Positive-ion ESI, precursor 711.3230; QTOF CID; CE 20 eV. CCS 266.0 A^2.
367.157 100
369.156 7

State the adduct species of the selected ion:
[2M+Na]+
Deduce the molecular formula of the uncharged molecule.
C18H24N4OS
Precursor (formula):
C36H48N8NaO2S2+
